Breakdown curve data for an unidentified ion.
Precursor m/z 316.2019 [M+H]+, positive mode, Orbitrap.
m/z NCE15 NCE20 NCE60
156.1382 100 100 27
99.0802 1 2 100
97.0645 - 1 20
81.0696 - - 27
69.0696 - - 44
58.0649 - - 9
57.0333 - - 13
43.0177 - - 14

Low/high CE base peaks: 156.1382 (C9H18NO+) / 99.0802 (C6H11O+).
Question: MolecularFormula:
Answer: C18H25N3O2
Question: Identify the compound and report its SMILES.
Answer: Cc1cccc(-c2nnc(C(C)N(C)CC3CCOCC3)o2)c1
